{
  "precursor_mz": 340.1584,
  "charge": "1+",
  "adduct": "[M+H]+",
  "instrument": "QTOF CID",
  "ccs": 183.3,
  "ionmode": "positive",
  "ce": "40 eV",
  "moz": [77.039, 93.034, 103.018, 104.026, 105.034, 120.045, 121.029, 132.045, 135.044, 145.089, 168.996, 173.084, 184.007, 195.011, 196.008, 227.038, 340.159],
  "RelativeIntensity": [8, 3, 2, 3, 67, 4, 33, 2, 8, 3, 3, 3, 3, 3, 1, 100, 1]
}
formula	C17H25NO4S
smiles	COCCS(=O)(=O)c1ccc(C(=O)N2CCCC2C(C)C)cc1
name	1-[4-(2-methoxyethanesulfonyl)benzoyl]-2-(propan-2-yl)pyrrolidine
